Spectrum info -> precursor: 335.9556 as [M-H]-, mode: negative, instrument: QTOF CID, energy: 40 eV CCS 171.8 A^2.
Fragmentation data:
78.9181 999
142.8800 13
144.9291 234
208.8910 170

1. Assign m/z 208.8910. C4H2BrO3S-
2. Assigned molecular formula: C10H12BrNO5S
3. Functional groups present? carboxylic acid; sulfonamide; pyrrolidine; furan; aryl bromide
4. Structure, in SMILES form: CC1(C(=O)O)CCCN1S(=O)(=O)c1ccc(Br)o1
5. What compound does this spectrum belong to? (2S)-1-[(5-bromofuran-2-yl)sulfonyl]-2-methylpyrrolidine-2-carboxylic acid
